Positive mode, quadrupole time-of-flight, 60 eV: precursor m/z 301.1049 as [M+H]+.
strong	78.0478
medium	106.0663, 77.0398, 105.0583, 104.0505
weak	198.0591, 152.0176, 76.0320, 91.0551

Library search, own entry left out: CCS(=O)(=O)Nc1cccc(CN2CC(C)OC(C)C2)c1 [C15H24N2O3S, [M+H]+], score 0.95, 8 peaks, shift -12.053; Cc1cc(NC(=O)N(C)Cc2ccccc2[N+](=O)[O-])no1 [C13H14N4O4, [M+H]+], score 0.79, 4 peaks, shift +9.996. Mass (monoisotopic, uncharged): 300.0966. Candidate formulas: C13H20N2O2S2 (+3.3 ppm), C10H19ClF2N4S (-3.6 ppm), C15H18F2O2S (-6.4 ppm); 47 CHNOPSFCl formulas within 10 ppm. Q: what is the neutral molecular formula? C13H20N2O2S2. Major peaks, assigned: 106.0663 C7H8N+; 105.0583 C7H7N+; 104.0505 C7H6N+; 78.0478 C6H6+; 77.0398 C6H5+. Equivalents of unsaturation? 5. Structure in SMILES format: c1ccc(NS(=O)(=O)CC)cc1CN1CCSCC1.
